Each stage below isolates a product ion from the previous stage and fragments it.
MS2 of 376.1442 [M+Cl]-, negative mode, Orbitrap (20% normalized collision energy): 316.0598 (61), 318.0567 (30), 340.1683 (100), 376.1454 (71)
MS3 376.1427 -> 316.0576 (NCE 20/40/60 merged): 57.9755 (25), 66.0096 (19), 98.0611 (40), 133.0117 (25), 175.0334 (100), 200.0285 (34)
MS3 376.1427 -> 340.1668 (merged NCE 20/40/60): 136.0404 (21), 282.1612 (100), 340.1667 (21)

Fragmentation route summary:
C19H23ClN3O3- -(ClH)-> C19H22N3O3-
{"formula": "C19H23N3O3", "smiles": "Cc1cccc(OCC(=O)NCCCNC(=O)c2ccc(C)nc2)c1"}
